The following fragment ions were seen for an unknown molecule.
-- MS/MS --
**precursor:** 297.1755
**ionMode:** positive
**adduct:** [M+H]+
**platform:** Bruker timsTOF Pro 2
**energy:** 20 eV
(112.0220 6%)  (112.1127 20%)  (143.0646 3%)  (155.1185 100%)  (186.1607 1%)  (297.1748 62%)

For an [M+H]+ ion, the uncharged species has mass 297.1755 - 1.0073 = 296.1682 Da.
How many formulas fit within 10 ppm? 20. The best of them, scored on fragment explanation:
C11H25FN4O2S 0.0 ppm, 95%
C12H29N2O2PS -1.7 ppm, 94%
C14H24N4OS +3.9 ppm, 100%
C11H20N8O2 -9.1 ppm, 93%
Record: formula C14H24N4OS; mass accuracy +3.9 ppm; RDBE 5; chosen by fragment support.
Observed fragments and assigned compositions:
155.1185 C8H15N2O+, loss of C6H10N2S
112.1127 C7H14N+, loss of C7H11N3OS
112.0220 C5H6NS+, loss of C9H19N3O
Substructures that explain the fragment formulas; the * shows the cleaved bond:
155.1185 *C(=O)NC1CCCN(CC)C1
112.1127 *C1CCCN(CC)C1
112.0220 *Cc1cnc(C)s1
It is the C14H24N4OS compound drawn as CCN1CCCC(NC(=O)N(C)Cc2cnc(C)s2)C1.
